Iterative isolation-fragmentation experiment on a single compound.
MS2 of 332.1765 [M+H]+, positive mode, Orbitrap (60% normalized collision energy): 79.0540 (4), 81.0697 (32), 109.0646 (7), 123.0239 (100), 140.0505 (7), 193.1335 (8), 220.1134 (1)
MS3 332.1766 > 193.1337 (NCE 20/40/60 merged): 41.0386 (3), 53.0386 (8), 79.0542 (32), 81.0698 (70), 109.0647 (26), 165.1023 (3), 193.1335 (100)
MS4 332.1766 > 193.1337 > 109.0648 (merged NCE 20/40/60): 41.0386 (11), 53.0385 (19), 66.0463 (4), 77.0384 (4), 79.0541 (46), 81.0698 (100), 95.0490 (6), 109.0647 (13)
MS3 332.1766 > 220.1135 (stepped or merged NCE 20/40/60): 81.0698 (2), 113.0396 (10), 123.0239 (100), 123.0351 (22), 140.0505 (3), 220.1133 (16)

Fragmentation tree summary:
C18H23FN3O2+ -(C7H6FNO)-> C11H17N2O+ -(C4H8N2)-> C7H9O+
C18H23FN3O2+ -(C5H8N2O)-> C13H15FNO+
Q: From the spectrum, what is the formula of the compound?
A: C18H22FN3O2
Q: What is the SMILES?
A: CC(C)c1noc(C2(NC(=O)c3ccccc3F)CCCCC2)n1
Q: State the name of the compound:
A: 2-FLUORO-N-{1-[3-(PROPAN-2-YL)-1,2,4-OXADIAZOL-5-YL]CYCLOHEXYL}BENZAMIDE
